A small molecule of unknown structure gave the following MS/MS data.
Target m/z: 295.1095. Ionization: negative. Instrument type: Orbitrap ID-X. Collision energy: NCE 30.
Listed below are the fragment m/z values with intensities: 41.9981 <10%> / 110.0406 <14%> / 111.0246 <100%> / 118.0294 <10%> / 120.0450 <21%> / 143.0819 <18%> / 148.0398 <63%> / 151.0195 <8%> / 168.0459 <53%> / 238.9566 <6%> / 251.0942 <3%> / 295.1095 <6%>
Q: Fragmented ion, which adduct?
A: [M-H]-
Q: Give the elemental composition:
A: C14H17FN2O4
Q: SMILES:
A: NC(=O)C1(O)CCN(C(=O)COc2ccccc2F)CC1
